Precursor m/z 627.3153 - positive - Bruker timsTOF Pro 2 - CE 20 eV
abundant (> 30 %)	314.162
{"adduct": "[2M+H]+", "neutral_mass": "313.1539", "formula": "C16H19N5O2", "fragments": "314.162 C16H20N5O2+"}
